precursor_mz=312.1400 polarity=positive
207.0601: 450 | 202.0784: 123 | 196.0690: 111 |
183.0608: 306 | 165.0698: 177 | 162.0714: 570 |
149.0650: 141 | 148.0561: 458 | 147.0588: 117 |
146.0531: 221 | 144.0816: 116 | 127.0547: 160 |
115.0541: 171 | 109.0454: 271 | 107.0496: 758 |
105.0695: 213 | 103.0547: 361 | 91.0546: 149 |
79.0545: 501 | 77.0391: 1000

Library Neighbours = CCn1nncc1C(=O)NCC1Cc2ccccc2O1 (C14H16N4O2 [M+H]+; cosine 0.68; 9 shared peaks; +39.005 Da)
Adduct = [M+H-H2O]+
Formula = C19H20FNO3
Fragments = 162.0714 C10H9FN+, 148.0561 C9H7FN+, 107.0496 C7H7O+, 79.0545 C6H7+, 77.0391 C6H5+
Smiles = CC(Oc1cccc(CO)c1)C(=O)NC1(c2ccc(F)cc2)CC1
Name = N-[1-(4-fluorophenyl)cyclopropyl]-2-[3-(hydroxymethyl)phenoxy]propanamide
Instrument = Bruker timsTOF Pro 2
Collision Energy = 60 eV
Ccs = 166.1
